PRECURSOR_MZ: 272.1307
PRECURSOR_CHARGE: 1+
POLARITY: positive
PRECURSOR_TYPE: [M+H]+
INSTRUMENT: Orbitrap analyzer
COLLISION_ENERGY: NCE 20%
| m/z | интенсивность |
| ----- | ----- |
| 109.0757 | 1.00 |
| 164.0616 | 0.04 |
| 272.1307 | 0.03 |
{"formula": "C14H14FN5", "smiles": "Cc1c(CNc2ncnc3ccc(F)cc23)cnn1C"}
